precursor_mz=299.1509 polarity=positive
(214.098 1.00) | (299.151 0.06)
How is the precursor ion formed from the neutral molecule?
[M+H]+
Possible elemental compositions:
C8H20ClFN8O (+1.2 ppm), C16H18N4O2 (+2.2 ppm), C11H16F2N8 (-10.0 ppm); 28 CHNOPSFCl formulas within 10 ppm
Which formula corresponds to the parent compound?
C16H18N4O2
Fragment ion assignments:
214.098 C12H12N3O+
The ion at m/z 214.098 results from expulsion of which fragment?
C4H7NO
Unsaturation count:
10
Candidate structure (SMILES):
O=C(NC1CC1)C1CCCN1c1noc(-c2ccccc2)n1
Instrument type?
Bruker timsTOF Pro 2
Collision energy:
20 eV
Collision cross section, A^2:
171.0
